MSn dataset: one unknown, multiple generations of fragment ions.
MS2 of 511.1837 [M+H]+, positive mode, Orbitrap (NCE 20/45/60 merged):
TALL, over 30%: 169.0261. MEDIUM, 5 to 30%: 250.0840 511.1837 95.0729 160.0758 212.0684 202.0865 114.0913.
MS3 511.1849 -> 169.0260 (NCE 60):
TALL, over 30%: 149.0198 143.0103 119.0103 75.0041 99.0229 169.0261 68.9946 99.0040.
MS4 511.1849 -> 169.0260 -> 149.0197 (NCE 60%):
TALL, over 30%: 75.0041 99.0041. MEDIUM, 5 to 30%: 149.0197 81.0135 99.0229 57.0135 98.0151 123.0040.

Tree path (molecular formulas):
C28H26F3N2O4+ -(C19H22N2O4)-> C9H4F3+ -(FH)-> C9H3F2+
Formula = C28H25F3N2O4
Smiles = c1c(OC)ccc2nccc(C(=O)CCC3CCN(CC#Cc4cc(F)cc(F)c4F)CC3C(=O)O)c12
